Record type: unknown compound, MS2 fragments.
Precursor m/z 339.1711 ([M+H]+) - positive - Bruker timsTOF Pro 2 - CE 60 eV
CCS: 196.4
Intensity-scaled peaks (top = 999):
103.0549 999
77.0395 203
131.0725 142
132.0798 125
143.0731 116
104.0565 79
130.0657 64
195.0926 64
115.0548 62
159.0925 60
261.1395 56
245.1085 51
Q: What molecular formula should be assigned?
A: C20H22N2O3
Q: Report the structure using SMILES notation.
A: COC(C)(C(=O)Nc1ccc2c(c1)CCCC(=O)N2)c1ccccc1
